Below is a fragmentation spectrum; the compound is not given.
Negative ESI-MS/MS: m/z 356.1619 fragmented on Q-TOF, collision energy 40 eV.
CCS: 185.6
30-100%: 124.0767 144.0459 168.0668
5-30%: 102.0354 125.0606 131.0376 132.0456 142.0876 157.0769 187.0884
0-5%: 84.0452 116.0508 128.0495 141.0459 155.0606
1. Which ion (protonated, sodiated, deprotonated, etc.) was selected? [M-H]-
2. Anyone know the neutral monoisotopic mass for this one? 357.1689
3. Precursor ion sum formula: C19H22N3O4-
4. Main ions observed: 168.0668 C8H10NO3-, 144.0459 C9H6NO-, 124.0767 C7H10NO-
5. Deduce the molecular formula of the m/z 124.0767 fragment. C7H10NO-
6. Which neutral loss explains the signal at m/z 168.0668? C11H12N2O
7. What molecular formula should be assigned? C19H23N3O4
8. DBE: 10
9. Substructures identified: carboxylic acid; nitrile; urea; benzene ring; morpholine
10. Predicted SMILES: N#Cc1cccc(C2CN(C(=O)NC3CCC(C(=O)O)CC3)CCO2)c1
